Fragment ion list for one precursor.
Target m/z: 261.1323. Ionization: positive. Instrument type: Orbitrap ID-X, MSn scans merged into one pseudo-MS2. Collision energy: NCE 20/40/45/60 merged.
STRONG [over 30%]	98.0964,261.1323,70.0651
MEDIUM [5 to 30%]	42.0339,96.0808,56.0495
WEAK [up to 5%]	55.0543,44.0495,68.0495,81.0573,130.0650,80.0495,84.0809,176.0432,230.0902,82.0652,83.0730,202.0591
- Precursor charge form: [M+H]+
- If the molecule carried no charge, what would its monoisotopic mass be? 260.1249
- Precursor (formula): C11H16F3N4+
- Interpreted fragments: 98.0964 C6H12N+, 70.0651 C4H8N+, 42.0339 C2H4N+
- The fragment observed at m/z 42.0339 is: C2H4N+
- Mass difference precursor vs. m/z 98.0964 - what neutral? C5H4F3N3
- Motif-indicating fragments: 70.0651 = pyrrolinium (proline/pyrrolidine immonium)
- What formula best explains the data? C11H15F3N4
- Unsaturation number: 5
- What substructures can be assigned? tertiary amine; pyrrolidine; pyrimidine; trifluoromethyl
- Candidate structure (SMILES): n1ccc(C(F)(F)F)nc1NCC1CCCN1C
